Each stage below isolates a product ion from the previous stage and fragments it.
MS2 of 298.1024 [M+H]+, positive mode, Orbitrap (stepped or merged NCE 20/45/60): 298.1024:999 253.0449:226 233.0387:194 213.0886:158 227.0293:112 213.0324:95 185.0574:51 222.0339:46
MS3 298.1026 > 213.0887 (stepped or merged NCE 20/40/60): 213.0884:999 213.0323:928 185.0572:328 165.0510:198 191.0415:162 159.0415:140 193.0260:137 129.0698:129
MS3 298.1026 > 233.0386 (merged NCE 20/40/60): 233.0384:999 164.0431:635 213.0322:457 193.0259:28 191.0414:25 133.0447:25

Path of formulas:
C13H14F6N+ -(CH2F3N)-> C12H12F3+
C13H14F6N+ -(C2H8FN)-> C11H6F5+
FORMULA	C13H13F6N
SMILES	FC(F)(F)c1cc(C2CCCCN2)cc(C(F)(F)F)c1
